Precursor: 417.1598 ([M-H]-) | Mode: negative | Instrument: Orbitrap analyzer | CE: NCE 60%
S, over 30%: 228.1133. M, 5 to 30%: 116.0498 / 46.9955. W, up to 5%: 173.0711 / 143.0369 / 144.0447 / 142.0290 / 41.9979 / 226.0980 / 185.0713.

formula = C20H26N4O4S
groups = ester; amide; methoxy; urea; thioether; benzene ring; indole
smiles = C(CSC)C(NC(=O)N1CCN(C(=O)c2c[nH]c3ccccc23)CC1)C(=O)OC
